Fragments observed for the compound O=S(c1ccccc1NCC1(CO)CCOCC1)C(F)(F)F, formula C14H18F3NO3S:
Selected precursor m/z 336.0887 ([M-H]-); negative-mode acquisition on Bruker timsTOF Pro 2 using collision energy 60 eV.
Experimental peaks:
220.080 880 C12H14NOS-
191.002 121
188.054 223 C11H10NS-
187.046 46
173.031 114
161.031 65
160.022 231
156.081 42 C11H10N-
136.023 51 C7H6NS-
134.007 698 C7H4NS-
124.022 75
124.000 43
123.014 999 C6H5NS-
120.998 194
120.045 92
68.996 229 CF3-
